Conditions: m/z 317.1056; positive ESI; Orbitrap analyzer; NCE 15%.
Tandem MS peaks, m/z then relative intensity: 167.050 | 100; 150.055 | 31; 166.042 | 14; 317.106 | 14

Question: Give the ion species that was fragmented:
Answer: [M+H]+
Question: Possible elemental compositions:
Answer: C17H17ClN2O2 (+1.5 ppm), C15H13FN4O3 (+3.7 ppm), C15H22ClO3P (-3.7 ppm), C8H21N4O5PS (+4.1 ppm), C16H22Cl2O2 (-4.3 ppm); 28 CHNOPSFCl formulas within 5 ppm
Question: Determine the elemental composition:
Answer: C17H17ClN2O2
Question: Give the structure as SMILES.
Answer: O=C(NO)c1ccc(CN2CCCc3cc(Cl)ccc32)cc1
